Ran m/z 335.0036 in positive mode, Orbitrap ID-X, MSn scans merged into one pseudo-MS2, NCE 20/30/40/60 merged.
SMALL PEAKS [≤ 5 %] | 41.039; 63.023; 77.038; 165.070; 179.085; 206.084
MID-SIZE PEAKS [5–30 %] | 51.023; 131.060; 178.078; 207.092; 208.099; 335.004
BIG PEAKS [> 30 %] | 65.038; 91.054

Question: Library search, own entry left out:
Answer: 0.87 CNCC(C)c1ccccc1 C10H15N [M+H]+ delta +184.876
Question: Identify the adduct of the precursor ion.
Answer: [M+H]+
Question: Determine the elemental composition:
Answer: C14H11IN2
Question: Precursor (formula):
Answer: C14H12IN2+
Question: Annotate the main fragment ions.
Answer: 208.099 C14H12N2+, 207.092 C14H11N2+, 131.060 C8H7N2+, 91.054 C7H7+
Question: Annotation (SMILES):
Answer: Ic1nn(Cc2ccccc2)c2ccccc12
Question: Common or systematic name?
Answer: 1-benzyl-3-iodo-1H-indazole
